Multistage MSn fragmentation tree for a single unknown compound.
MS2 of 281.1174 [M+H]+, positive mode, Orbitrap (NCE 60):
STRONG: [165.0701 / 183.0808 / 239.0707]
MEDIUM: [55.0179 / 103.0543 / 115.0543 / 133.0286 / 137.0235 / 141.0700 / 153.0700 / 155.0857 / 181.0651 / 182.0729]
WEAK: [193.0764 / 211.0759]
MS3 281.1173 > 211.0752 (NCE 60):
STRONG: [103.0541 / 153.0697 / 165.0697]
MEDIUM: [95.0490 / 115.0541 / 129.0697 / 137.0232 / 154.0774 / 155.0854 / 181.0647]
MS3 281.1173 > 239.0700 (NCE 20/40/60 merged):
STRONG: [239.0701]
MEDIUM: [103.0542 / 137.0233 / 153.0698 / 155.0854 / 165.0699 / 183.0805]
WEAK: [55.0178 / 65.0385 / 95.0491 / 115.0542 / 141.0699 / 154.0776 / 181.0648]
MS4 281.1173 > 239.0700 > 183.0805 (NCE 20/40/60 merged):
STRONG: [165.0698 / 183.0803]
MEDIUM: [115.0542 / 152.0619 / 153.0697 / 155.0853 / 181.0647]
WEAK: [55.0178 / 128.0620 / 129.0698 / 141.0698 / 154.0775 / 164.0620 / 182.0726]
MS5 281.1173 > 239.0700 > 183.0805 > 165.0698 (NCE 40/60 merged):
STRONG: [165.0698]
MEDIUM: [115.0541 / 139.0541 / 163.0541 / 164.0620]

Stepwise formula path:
C18H17O3+ -(C4H6O)-> C14H11O2+
C18H17O3+ -(C3H6)-> C15H11O3+ -(C2O2)-> C13H11O+ -(H2O)-> C13H9+
- Write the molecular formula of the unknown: C18H16O3
- Can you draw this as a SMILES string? CC(C)Oc1ccc2c(=O)c(-c3ccccc3)coc2c1
- Chemical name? ipriflavone
